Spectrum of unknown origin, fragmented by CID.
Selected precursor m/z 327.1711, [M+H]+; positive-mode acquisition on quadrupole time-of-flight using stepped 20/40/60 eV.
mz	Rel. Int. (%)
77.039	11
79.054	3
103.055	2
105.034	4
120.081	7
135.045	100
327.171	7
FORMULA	C19H22N2O3
NAME	3-amino-N-[(1,3-dioxaindan-5-yl)methyl]-N-methyl-4-phenylbutanamide
SMILES	CN(Cc1ccc2c(c1)OCO2)C(=O)CC(N)Cc1ccccc1
